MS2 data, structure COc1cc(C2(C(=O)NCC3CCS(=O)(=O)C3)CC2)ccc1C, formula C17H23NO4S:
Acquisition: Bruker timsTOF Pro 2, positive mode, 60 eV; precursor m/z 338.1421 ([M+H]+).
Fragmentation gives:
mz_values = [91.055, 103.054, 105.070, 121.065, 129.070, 131.049, 145.064, 146.073]
intensity_values = [38, 36, 79, 24, 28, 83, 27, 100]
Ion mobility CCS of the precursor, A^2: 183.2
